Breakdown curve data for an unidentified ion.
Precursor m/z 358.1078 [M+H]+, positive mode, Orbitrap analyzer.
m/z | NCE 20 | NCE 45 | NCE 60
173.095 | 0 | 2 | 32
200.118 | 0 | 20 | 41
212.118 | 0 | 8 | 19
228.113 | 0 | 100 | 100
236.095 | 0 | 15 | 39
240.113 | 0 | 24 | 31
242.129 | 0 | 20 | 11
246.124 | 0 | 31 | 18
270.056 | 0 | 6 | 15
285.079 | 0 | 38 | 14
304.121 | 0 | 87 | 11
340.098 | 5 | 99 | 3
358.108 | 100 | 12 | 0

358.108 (C16H22Cl2N3O2+) rules the low-energy spectrum, and 228.113 (C13H14N3O+) rules the high-energy one.
{"fragments": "340.098 C16H20Cl2N3O+, 304.121 C16H19ClN3O+, 270.056 C12H14Cl2N3+, 246.124 C13H16N3O2+, 242.129 C14H16N3O+, 240.113 C14H14N3O+, 236.095 C12H15ClN3+, 228.113 C13H14N3O+", "formula": "C16H21Cl2N3O2", "class": "Organoheterocyclic compounds > Benzimidazoles", "smiles": "Cn1c(CCCC(=O)O)nc2cc(N(CCCl)CCCl)ccc21", "name": "Bendamustine"}
